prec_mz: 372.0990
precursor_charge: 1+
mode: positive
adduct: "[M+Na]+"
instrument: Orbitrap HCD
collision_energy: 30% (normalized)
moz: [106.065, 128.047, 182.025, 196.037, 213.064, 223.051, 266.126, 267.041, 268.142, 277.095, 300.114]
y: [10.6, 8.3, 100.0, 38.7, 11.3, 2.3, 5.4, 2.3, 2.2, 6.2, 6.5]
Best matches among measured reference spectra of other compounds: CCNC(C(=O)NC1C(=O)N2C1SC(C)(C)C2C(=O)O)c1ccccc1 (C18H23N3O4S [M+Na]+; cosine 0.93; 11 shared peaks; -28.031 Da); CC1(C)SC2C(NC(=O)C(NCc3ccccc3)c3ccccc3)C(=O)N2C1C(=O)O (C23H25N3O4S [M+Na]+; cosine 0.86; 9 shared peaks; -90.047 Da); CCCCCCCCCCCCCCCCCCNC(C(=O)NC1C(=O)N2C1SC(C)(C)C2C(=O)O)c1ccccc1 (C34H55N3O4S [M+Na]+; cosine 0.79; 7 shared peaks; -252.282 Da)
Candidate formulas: C16H19N3O4S (+0.4 ppm), C11H20ClN7O2S (+2.9 ppm), C19H18F3NS (-4.1 ppm); 46 CHNOPSFCl formulas within 5 ppm
What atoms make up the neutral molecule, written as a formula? C16H19N3O4S
What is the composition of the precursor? C16H19N3NaO4S+
npclassifier: Amino acids and Peptides > β-lactams
2D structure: O=C(NC1C(=O)N2C1SC(C)(C)C2C(=O)O)C(N)c1ccccc1
Name: Ampicillin
